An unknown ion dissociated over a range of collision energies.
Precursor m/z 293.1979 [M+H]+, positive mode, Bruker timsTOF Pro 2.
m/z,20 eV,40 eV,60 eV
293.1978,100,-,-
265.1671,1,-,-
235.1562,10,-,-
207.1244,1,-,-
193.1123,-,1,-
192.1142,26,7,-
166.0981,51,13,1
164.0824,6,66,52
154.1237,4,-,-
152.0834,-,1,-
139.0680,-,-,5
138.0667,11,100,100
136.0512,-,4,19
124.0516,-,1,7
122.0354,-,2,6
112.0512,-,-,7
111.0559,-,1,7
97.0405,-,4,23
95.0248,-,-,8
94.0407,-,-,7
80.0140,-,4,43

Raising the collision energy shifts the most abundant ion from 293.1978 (C15H25N4O2+) to 138.0667 (C6H8N3O+).
1. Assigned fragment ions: 192.1142 C10H14N3O+; 166.0981 C8H12N3O+; 164.0824 C8H10N3O+; 138.0667 C6H8N3O+; 136.0512 C6H6N3O+; 97.0405 C4H5N2O+; 80.0140 C4H2NO+
2. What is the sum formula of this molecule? C15H24N4O2
3. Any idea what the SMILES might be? O(CCN1CCN(c2ccc(OCC)nn2)CC1)C1CC1
